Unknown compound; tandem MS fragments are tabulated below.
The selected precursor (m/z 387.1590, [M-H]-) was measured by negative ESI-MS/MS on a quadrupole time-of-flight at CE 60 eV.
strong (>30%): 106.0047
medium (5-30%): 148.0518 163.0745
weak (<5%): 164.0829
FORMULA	C20H25ClN4O2
SMILES	O1CCN(C(CNc2oc(C(C)(C)C)nc2C#N)c2ccccc2Cl)CC1
